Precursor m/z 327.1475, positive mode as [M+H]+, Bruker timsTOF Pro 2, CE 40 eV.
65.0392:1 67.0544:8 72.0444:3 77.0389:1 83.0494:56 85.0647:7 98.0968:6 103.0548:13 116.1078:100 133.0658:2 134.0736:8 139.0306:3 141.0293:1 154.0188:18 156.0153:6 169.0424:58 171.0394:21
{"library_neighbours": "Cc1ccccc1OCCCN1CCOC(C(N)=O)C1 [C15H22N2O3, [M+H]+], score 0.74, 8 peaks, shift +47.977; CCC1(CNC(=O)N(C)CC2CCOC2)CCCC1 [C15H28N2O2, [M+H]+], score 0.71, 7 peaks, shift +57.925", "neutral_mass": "326.1397", "formula": "C16H23ClN2O3", "fragments": "169.0424 C9H10ClO+; 154.0188 C8H7ClO+; 116.1078 C6H14NO+; 103.0548 C8H7+; 83.0494 C5H7O+", "name": "1-[2-(5-chloro-2-methoxyphenyl)ethyl]-3-methyl-3-[(oxolan-3-yl)methyl]urea", "smiles": "Clc1ccc(OC)c(CCNC(=O)N(C)CC2CCOC2)c1"}
